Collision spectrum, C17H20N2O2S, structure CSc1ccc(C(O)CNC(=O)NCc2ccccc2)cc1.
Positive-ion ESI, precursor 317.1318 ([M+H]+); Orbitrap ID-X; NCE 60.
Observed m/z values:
166.068  7% C9H12NS+ | 119.073  100% C8H9N+ | 118.065  12% C8H8N+ | 91.054  26% C7H7+
